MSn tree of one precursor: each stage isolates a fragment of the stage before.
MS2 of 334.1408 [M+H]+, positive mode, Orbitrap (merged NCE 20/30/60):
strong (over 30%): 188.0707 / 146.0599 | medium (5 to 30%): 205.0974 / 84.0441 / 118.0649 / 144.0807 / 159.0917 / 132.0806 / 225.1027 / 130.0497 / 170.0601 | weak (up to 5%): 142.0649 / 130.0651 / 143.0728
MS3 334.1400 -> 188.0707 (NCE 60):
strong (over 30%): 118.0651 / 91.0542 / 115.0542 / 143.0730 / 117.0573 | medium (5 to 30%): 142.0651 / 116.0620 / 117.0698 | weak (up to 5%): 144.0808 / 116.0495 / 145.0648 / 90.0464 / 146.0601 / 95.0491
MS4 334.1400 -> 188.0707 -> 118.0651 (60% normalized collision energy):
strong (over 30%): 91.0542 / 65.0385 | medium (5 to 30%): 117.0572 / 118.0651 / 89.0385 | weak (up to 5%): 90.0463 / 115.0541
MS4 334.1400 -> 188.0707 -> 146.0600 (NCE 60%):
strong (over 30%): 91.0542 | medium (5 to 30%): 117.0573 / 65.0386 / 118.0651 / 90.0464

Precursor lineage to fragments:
C16H20N3O5+ -(C5H10N2O3)-> C11H10NO2+ -(C3H2O2)-> C8H8N+
C16H20N3O5+ -(C5H10N2O3)-> C11H10NO2+ -(C2H2O)-> C9H8NO+
FORMULA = C16H19N3O5
CLASS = Carboxylic acids and derivatives / Amino acids, peptides, and analogues
SMILES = NC(CCC(=O)NC(Cc1c[nH]c2ccccc12)C(=O)O)C(=O)O
NAME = Bestim
